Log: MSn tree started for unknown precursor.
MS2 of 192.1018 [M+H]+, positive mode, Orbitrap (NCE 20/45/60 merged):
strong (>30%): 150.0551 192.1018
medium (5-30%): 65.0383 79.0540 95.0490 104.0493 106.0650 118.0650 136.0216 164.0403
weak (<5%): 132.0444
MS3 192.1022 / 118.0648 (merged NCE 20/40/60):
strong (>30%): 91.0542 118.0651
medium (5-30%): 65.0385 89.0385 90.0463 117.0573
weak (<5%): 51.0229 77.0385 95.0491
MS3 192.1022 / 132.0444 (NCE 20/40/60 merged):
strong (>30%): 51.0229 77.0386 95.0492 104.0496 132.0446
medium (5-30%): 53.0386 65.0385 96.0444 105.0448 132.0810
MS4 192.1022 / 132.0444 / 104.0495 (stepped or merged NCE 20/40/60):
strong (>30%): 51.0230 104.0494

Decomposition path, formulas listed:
C11H14NO2+, minus C3H6O2 gives C8H8N+
C11H14NO2+, minus C3H8O gives C8H6NO+, minus CO gives C7H6N+
Question: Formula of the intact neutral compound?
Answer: C11H13NO2
Question: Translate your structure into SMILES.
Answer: O=C(O)c1cccc(N2CCCC2)c1
